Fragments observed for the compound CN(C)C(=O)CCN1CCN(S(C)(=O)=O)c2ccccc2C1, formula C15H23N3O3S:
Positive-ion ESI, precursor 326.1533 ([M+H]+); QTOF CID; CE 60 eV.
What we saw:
132.0813 100 C9H10N+
118.0656 36 C8H8N+
117.0578 15 C8H7N+
91.0549 15 C7H7+
131.0647 11 C5H11N2S+
130.0657 7 C9H8N+
105.0704 4
159.0922 4 C10H11N2+
